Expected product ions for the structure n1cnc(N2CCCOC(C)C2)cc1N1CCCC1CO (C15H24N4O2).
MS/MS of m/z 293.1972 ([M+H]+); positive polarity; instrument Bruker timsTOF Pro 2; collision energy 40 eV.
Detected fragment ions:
293.1977(1000)
275.1872(576)
247.1557(263)
221.1402(176)
209.1401(152)
235.1558(138)
207.1250(125)
189.1143(105)
249.1714(75)
217.1456(72)
203.1300(42)
123.0673(37)
151.0990(35)
234.1465(31)
177.1139(30)
163.0988(29)
161.0835(29)
233.1404(23)
CCS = 171.5
